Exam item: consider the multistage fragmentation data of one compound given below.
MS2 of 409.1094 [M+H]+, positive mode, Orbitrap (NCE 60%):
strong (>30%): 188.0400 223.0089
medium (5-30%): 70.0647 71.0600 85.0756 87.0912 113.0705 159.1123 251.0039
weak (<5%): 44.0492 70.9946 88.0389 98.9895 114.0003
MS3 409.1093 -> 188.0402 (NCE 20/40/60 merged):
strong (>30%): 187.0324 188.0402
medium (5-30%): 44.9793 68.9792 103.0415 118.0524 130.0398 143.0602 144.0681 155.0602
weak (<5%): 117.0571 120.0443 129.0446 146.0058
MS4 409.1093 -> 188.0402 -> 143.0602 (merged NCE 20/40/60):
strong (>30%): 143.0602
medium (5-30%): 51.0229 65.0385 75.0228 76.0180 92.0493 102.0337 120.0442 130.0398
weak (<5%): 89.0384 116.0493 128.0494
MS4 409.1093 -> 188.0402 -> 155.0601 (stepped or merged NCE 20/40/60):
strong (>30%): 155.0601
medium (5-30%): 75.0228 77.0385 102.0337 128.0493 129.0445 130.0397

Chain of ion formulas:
C18H22ClN4O3S+ -(C8H14ClN2O3)-> C10H8N2S+ -(CHS)-> C9H7N2+
C18H22ClN4O3S+ -(C8H14ClN2O3)-> C10H8N2S+ -(HS)-> C10H7N2+
Question: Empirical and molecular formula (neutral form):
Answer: C18H21ClN4O3S
Question: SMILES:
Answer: CCOC(=O)N1CCN(C(=O)Cc2csc(Nc3cccc(Cl)c3)n2)CC1
